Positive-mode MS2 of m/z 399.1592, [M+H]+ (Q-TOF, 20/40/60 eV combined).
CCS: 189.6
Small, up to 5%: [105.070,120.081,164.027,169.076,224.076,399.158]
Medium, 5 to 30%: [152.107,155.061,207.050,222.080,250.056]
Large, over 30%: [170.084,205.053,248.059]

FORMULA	C21H23ClN4O2
SMILES	COCc1ccccc1CNC(=O)NC(c1ccc(Cl)cc1)c1nccn1C
